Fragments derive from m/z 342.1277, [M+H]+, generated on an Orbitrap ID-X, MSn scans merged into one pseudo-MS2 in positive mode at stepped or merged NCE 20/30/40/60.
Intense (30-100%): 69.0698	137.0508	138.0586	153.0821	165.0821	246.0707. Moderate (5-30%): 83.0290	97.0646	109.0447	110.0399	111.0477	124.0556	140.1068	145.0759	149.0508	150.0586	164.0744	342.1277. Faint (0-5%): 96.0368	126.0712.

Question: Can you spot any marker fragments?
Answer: 109.0447 = fluorobenzyl
Question: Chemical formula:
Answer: C15H20FN3O3S
Question: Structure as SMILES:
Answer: CN1c2ccc(F)cc2N(CCNC(=O)C2CCCC2)S1(=O)=O
